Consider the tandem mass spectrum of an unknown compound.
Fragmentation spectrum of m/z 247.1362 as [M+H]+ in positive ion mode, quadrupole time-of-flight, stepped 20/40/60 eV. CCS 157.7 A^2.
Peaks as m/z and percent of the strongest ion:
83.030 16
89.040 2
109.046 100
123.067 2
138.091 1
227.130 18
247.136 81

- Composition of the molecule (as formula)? C13H15FN4
- Best-matching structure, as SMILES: Cn1c(NCc2ccc(F)cc2)nnc1C1CC1
- Name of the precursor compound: 5-cyclopropyl-N-[(4-fluorophenyl)methyl]-4-methyl-4H-1,2,4-triazol-3-amine
